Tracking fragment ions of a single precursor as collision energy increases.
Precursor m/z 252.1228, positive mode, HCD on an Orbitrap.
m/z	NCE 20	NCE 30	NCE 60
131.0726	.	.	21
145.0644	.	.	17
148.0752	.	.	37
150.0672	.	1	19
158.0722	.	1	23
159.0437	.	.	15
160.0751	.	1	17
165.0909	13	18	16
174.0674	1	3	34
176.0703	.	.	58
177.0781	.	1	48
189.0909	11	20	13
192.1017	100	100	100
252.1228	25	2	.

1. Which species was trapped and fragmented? [M+H]+
2. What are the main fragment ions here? 192.1017 C11H14NO2+, 189.0909 C12H13O2+, 177.0781 C10H11NO2+, 176.0703 C10H10NO2+, 174.0674 C11H10O2+, 165.0909 C10H13O2+, 160.0751 C10H10NO+, 159.0437 C10H7O2+
3. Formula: C13H17NO4
4. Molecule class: Organoheterocyclic compounds / Tetrahydroisoquinolines
5. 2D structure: COc1cc2c(cc1OC)C(CC(=O)O)NCC2
